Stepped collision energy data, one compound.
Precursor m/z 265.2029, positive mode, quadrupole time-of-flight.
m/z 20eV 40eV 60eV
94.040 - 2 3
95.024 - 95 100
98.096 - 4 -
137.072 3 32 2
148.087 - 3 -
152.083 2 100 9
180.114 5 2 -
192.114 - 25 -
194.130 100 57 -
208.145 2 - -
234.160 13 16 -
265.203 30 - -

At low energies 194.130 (C10H16N3O+) dominates the spectrum; 95.024 (C4H3N2O+) does so at high energies.
ADDUCT	[M+H]+
FRAGMENTS	234.160 C13H20N3O+, 194.130 C10H16N3O+, 192.114 C10H14N3O+, 152.083 C7H10N3O+, 137.072 C7H9N2O+, 95.024 C4H3N2O+
FORMULA	C14H24N4O
SMILES	CC(C)n1ccc(C(=O)N2CCN(C)C(C)(C)C2)n1
